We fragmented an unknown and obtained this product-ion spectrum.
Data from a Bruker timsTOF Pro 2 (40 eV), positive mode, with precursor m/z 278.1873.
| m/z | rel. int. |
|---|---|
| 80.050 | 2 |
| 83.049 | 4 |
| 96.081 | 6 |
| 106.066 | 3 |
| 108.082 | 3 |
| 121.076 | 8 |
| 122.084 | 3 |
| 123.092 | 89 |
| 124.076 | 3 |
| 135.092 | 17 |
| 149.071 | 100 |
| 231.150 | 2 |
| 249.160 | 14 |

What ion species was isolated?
[M+H]+
What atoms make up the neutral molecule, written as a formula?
C15H23N3O2
Structure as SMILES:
Cc1ccc(NC(=O)C(CN)C2CCOCC2)c(C)n1
